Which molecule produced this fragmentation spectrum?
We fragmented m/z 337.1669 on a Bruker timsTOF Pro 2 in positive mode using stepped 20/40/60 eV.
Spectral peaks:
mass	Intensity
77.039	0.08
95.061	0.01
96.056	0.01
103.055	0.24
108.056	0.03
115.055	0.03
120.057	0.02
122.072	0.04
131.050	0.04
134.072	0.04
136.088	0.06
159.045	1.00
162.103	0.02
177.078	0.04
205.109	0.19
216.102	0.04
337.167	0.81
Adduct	[M+H]+
Neutral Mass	336.1586
Precursor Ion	C19H21N4O2+
Fragments	205.109 C10H13N4O+, 159.045 C10H7O2+, 103.055 C8H7+
Diagnostic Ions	77.039 = phenyl
Formula	C19H20N4O2
Rdbe	12
Groups	amide; aniline nitrogen; benzene ring; furan
Smiles	Cc1c(C(=O)N2CCCN(c3cccnn3)CC2)oc2ccccc12
